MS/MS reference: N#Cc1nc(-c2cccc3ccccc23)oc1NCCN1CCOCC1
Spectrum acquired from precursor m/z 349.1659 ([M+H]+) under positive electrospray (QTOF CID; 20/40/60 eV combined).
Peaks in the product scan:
349.1667 100 C20H21N4O2+
262.0985 9 C16H12N3O+
219.0558 6 C14H7N2O+
193.0771 26 C13H9N2+
191.0614 15 C13H7N2+
166.0661 6 C12H8N+
157.0981 86
153.0584 21
139.0552 18
114.0925 33 C6H12NO+
113.0719 3 C5H9N2O+
100.0769 2 C5H10NO+
84.0821 2 C5H10N+
CCS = 190.5
